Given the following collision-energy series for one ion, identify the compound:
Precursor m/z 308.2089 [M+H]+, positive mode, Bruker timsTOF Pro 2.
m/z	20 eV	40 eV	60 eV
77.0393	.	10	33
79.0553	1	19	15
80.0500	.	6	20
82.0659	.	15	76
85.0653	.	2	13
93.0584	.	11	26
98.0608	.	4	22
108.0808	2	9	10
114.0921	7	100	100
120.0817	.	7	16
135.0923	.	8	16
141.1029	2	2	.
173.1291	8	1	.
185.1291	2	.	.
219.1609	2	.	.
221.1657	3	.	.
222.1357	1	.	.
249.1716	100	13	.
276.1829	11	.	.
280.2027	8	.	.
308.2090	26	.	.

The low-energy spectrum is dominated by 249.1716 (C13H21N4O+), the high-energy spectrum by 114.0921 (C6H12NO+).
Label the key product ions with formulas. 276.1829 C14H22N5O+, 249.1716 C13H21N4O+, 135.0923 C8H11N2+, 114.0921 C6H12NO+, 108.0808 C7H10N+, 98.0608 C5H8NO+, 93.0584 C6H7N+, 85.0653 C5H9O+. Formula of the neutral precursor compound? C15H25N5O2. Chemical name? 1-{[1-(cyclopropylmethyl)-1H-1,2,3-triazol-4-yl]methyl}-2-(methoxymethyl)-N-methylpyrrolidine-2-carboxamide. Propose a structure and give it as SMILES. C1CCN(Cc2cn(CC3CC3)nn2)C1(COC)C(=O)NC.
